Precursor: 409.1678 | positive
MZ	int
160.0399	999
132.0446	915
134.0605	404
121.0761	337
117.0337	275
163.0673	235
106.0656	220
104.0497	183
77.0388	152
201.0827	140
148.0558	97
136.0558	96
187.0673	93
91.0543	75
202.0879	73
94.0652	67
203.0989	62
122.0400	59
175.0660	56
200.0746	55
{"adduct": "[M+H]+", "neutral_mass": "408.1598", "candidate_formulas": "C22H21FN4O3 (+1.8 ppm), C12H22F2N10O2S (-2.6 ppm), C18H30Cl2N2O4 (+5.5 ppm); 155 CHNOPSFCl formulas within 10 ppm", "formula": "C22H21FN4O3", "precursor_ion": "C22H22FN4O3+", "smiles": "Cc1cc(NC(=O)C2CCOC2c2ccnn2-c2ccc(F)cc2)ccc1C(N)=O", "instrument": "Bruker timsTOF Pro 2", "collision_energy": "60 eV", "ccs": "188.0"}
